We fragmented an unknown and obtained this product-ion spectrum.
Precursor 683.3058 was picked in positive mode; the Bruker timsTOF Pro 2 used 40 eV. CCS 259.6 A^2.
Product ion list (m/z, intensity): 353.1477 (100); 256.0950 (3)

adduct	[2M+Na]+
neutral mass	330.1580
precursor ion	C36H44N4NaO8+
fragments	353.1477 C18H22N2NaO4+
formula	C18H22N2O4
rdbe	9
groups	carboxylic acid; amide; lactam; benzene ring; pyrrolidine
smiles	c1cccc2c1CCC(=O)N2CCCC(=O)N1CCCC1C(=O)O
name	(2R)-1-[4-(2-oxo-1,2,3,4-tetrahydroquinolin-1-yl)butanoyl]pyrrolidine-2-carboxylic acid
